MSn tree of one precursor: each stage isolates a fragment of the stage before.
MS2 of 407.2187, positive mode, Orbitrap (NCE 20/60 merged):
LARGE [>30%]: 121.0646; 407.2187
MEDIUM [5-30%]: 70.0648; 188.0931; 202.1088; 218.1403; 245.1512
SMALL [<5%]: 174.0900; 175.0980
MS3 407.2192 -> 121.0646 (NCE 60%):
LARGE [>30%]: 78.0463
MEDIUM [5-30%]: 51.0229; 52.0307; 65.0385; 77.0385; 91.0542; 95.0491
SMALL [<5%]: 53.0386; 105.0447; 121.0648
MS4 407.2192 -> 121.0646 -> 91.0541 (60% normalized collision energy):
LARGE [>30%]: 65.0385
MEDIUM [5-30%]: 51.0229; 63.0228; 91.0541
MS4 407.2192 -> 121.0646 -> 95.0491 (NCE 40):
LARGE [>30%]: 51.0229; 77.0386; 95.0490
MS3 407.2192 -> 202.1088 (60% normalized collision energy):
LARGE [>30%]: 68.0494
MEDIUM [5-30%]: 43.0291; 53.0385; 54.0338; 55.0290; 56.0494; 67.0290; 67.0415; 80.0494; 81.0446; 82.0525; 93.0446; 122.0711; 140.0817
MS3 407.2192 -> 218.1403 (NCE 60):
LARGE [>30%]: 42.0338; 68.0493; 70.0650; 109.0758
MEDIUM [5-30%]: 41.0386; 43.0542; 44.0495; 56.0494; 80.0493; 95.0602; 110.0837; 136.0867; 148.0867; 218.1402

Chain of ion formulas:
C22H27N6O2+ -(C14H18N6O)-> C8H9O+ -(CH2O)-> C7H7+
C22H27N6O2+ -(C14H18N6O)-> C8H9O+ -(C2H2)-> C6H7O+
C22H27N6O2+ -(C12H15NO2)-> C10H12N5+
C22H27N6O2+ -(C11H11NO2)-> C11H16N5+
Adduct: [M+H]+
Formula: C22H26N6O2
Name: 1-(4-{3-CYCLOPROPYL-[1,2,4]TRIAZOLO[4,3-B]PYRIDAZIN-7-YL}PIPERAZIN-1-YL)-3-(4-METHOXYPHENYL)PROPAN-1-ONE
Smiles: COc1ccc(CCC(=O)N2CCN(c3cnn4c(C5CC5)nnc4c3)CC2)cc1
